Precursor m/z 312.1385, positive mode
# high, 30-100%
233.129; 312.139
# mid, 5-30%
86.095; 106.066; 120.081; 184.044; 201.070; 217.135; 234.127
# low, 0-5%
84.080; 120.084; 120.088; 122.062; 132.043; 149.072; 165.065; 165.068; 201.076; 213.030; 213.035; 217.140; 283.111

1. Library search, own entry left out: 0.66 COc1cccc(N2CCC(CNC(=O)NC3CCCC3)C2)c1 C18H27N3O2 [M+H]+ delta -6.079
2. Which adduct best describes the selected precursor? [M+H]+
3. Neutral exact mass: 311.1304
4. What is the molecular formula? C14H21N3O3S
5. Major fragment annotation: 217.135 C13H17N2O+; 201.070 C8H13N2O2S+; 184.044 C8H10NO2S+; 106.066 C7H8N+; 86.095 C5H12N+
6. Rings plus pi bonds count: 6
7. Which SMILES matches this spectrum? CNS(=O)(=O)c1ccc(CNC(=O)NCC2CCC2)cc1
8. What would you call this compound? 3-(cyclobutylmethyl)-1-{[4-(methylsulfamoyl)phenyl]methyl}urea
9. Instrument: Bruker timsTOF Pro 2
10. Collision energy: 20 eV
11. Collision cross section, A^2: 176.0
